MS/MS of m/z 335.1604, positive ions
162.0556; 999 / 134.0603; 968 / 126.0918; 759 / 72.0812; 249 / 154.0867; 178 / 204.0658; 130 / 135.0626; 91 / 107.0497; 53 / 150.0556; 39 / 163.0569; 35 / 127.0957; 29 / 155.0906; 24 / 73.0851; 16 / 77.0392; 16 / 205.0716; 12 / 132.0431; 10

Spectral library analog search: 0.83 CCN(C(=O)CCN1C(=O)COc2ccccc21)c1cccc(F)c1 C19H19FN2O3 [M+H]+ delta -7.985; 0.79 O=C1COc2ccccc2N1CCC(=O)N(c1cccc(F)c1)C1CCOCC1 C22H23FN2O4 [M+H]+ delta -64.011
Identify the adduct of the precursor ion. [M+H]+
Formula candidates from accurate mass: C16H28FO2PS (-0.1 ppm), C8H24F2N8S2 (-0.7 ppm), C17H22N2O5 (+0.8 ppm), C16H25F2O3P (+6.5 ppm); 50 CHNOPSFCl formulas within 10 ppm
Formula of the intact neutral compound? C17H22N2O5
Calculated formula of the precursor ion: C17H23N2O5+
What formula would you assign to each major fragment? 162.0556 C9H8NO2+; 154.0867 C8H12NO2+; 134.0603 C8H8NO+; 126.0918 C7H12NO+; 72.0812 C4H10N+
Give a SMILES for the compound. COC(=O)C(C)(C)N(C)C(=O)CCN1C(=O)COc2ccccc21
Instrument: Bruker timsTOF Pro 2
Energy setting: 40 eV
CCS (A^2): 262.1
